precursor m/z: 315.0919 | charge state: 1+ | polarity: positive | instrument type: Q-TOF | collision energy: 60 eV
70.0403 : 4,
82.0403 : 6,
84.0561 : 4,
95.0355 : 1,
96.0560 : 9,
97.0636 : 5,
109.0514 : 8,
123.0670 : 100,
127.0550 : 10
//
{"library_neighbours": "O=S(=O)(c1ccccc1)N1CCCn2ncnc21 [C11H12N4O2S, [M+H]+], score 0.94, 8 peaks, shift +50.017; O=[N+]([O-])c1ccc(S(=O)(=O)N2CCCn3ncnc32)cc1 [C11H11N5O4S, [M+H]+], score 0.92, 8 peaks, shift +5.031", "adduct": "[M+H]+", "candidate_formulas": "C7H16ClFN8OS (+1.9 ppm), C15H14N4O2S (+2.8 ppm), C10H17F6O2P (-7.7 ppm); 65 CHNOPSFCl formulas within 10 ppm", "formula": "C15H14N4O2S", "fragments": "127.0550 C10H7+, 123.0670 C5H7N4+, 96.0560 C4H6N3+", "groups": "sulfonamide; benzene ring", "smiles": "O=S(=O)(c1ccc2ccccc2c1)N1CCCn2ncnc21"}
